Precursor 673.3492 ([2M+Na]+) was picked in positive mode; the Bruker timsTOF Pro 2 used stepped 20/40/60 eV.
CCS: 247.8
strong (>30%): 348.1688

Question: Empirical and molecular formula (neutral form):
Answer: C19H23N3O2
